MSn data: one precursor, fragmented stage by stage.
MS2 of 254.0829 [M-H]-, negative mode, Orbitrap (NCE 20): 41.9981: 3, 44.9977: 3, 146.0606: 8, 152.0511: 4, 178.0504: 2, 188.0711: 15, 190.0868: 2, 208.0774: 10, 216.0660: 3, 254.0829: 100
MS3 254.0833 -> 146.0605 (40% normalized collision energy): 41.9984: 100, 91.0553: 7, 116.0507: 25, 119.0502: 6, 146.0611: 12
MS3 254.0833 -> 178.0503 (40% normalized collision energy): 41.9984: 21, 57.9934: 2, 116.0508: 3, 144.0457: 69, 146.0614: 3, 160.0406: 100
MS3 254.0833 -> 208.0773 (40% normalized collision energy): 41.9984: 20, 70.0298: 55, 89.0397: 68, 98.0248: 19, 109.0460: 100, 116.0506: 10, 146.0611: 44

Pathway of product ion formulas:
C12H13FNO4- -(C3H5FO3)-> C9H8NO-
C12H13FNO4- -(CH2O2)-> C11H11FNO2-
{"formula": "C12H14FNO4", "smiles": "C(NC(=O)c1cc(C)ccc1F)C(C)(O)C(=O)O"}
